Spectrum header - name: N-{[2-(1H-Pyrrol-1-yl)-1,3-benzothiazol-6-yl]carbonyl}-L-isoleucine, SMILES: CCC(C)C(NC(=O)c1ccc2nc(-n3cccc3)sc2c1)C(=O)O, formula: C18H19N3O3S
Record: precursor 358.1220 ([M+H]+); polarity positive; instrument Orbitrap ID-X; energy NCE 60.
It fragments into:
155.0604:33 172.0218:23 175.0327:4 198.0248:7[C11H6N2S+] 199.0326:100[C11H7N2S+] 200.0404:20[C11H8N2S+] 203.0277:7 217.0434:5[C11H9N2OS+] 227.0276:27[C12H7N2OS+] 232.0303:4[C11H8N2O2S+] 244.0541:6[C12H10N3OS+] 312.1167:4[C17H18N3OS+]
